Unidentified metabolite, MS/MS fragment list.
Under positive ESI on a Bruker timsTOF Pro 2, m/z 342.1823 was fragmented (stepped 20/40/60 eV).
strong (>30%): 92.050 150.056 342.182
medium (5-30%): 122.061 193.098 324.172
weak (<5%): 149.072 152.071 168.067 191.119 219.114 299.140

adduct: [M+H]+
neutral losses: H2O (water) to 324.172
formula: C19H23N3O3
smiles: C1CN(C(=O)c2ncc(C)cc2OC)CCN1c1cccc(OC)c1
name: 1-(3-methoxy-5-methylpyridine-2-carbonyl)-4-(3-methoxyphenyl)piperazine
